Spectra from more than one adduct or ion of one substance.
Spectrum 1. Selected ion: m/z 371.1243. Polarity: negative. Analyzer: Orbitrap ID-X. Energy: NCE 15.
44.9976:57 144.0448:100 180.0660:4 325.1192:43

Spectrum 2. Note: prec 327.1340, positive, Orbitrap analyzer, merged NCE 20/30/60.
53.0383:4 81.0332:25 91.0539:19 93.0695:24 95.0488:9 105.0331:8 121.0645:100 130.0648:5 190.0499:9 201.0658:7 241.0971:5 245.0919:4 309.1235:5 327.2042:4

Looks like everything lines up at 326.1261 from 371.1243 as [M+HCOO]-; 326.1267 from 327.1340 as [M+H]+ neutral.
Which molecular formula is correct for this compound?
C18H18N2O4
Key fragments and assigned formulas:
from the [M+HCOO]- precursor, 325.1192 C18H17N2O4-, 180.0660 C9H10NO3-, 144.0448 C9H6NO-
Enter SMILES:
CC(O)(CNC(=O)c1cc(-c2ccccc2)on1)Cc1ccco1
